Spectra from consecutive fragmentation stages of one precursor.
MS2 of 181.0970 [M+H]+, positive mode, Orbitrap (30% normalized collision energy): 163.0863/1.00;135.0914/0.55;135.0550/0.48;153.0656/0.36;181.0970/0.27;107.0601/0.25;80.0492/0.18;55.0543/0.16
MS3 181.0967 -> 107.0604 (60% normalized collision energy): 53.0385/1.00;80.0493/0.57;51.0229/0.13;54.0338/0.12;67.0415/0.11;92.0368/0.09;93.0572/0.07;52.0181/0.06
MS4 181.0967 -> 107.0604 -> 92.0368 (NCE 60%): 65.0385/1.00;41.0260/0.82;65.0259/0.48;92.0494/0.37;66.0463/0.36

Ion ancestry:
C9H13N2O2+ -(C3H6O2)-> C6H7N2+ -(CH3)-> C5H4N2+
Formula: C9H12N2O2
Smiles: CCn1cc(C(=O)O)c(C2CC2)n1
Name: 3-cyclopropyl-1-ethyl-1H-pyrazole-4-carboxylic acid
